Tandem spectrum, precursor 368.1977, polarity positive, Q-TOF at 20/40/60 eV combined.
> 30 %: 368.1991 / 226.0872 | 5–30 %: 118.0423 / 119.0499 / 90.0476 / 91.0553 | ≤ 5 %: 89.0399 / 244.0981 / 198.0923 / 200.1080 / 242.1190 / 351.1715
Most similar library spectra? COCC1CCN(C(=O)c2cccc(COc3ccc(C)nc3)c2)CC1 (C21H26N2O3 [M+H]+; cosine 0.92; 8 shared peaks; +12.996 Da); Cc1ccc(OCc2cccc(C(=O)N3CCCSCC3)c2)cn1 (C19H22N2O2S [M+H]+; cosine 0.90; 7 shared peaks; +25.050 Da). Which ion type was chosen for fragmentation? [M+H]+. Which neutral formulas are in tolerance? C18H26FN3O4 (-0.8 ppm), C21H25N3O3 (+2.3 ppm), C9H25F4N9S (+3.9 ppm), C13H29N5O5S (+4.0 ppm); 46 CHNOPSFCl formulas within 10 ppm. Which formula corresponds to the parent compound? C21H25N3O3. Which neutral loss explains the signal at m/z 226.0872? C7H14N2O. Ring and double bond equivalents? 11. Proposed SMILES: C1(CC(N)=O)CCN(C(=O)c2cccc(COc3ccc(C)nc3)c2)CC1.
